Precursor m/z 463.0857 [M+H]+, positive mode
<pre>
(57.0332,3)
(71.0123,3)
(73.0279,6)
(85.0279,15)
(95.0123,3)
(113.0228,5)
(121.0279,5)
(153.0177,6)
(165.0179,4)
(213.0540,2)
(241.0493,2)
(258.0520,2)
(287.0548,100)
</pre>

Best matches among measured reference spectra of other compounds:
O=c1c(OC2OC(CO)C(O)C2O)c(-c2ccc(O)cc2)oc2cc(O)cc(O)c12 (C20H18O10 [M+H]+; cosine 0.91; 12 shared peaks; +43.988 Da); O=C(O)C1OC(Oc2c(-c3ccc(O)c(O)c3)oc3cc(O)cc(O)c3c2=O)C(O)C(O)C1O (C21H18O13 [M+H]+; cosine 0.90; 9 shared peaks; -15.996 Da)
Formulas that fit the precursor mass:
C11H21ClF5N6O2PS (-1.9 ppm), C26H12ClFN6 (-2.5 ppm), C21H18O12 (-3.0 ppm); 209 CHNOPSFCl formulas within 5 ppm
Based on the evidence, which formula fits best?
C21H18O12
Proposed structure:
O=C(O)C1OC(Oc2c(-c3ccc(O)cc3)oc3cc(O)cc(O)c3c2=O)C(O)C(O)C1O
Name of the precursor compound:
Kaempferol 3-O-glucuronide
Taxa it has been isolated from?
Centella asiatica, Phaseolus vulgaris, Foeniculum vulgare, Centella erecta and 10 more
Instrument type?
Orbitrap ID-X
CE:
NCE 60%
